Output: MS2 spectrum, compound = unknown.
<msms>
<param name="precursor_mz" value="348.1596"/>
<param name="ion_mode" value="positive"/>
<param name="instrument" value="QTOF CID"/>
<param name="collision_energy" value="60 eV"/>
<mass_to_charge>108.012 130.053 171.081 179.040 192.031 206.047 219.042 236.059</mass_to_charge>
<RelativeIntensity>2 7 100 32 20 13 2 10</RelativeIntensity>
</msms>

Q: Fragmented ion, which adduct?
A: [M+H]+
Q: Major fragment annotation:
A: 236.059 C11H11ClN3O+
Q: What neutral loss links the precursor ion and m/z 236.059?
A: C6H12N2
Q: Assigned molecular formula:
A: C17H22ClN5O
Q: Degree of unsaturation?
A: 9
Q: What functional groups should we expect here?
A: amide; secondary amine; pyridine; pyrrolidine; pyrazole; aryl chloride
Q: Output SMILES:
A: CNCC1CCN(C(=O)c2nc(-n3nc(C)cc3C)ccc2Cl)C1
